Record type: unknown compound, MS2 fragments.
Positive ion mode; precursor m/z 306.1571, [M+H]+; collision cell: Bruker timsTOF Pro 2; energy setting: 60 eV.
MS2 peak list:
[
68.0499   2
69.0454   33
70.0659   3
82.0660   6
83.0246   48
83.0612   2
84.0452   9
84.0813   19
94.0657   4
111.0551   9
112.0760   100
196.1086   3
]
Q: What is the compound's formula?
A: C14H19N5O3
Q: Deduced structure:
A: Cc1noc(C2CN(Cc3nc(C4CC4)no3)CC(C)O2)n1
